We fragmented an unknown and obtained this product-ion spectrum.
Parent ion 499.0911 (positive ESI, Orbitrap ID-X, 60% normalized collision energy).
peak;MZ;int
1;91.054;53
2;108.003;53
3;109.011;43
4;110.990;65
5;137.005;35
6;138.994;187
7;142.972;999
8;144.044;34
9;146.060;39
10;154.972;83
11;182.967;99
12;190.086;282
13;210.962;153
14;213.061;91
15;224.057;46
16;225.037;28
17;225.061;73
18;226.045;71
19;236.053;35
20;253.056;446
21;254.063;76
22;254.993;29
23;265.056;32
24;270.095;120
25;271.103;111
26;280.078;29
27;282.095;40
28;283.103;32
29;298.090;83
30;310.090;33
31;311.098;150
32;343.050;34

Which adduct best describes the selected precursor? [M+H]+
Monoisotopic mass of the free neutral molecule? 498.0839
Which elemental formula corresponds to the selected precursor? C25H24ClN2O3S2+
Note: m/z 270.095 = C16H16NOS+
State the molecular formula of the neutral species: C25H23ClN2O3S2
Total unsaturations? 15
Which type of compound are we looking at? Oxazinanes / Morpholines
Identified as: GNE-140
Propose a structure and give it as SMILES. O=C1NC(c2ccc(N3CCOCC3)cc2)(c2ccsc2)CC(O)=C1Sc1ccccc1Cl
